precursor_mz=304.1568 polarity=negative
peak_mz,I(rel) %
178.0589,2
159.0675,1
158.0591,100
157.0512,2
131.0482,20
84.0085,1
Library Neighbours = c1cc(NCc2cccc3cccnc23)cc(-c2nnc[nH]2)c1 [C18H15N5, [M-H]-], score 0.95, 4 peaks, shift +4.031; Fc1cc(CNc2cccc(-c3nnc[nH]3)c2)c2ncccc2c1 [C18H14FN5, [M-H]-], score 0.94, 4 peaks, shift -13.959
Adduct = [M-H]-
Neutral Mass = 305.1640
Formula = C18H19N5
Smiles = n1cc(CNc2cccc(-c3ncn[nH]3)c2)ccc1C1CCC1
Instrument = Orbitrap ID-X
Collision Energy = 60% (normalized)
